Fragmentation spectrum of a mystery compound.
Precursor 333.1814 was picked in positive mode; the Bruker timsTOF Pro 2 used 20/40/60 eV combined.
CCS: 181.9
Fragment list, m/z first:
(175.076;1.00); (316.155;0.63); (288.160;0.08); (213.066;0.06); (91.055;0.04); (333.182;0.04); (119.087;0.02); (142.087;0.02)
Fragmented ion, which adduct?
[M+H]+
What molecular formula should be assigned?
C18H24N2O4
Structure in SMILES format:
O=C(N)C1(CNC(=O)c2cc3c(cc2O)CCCC3)CCOCC1
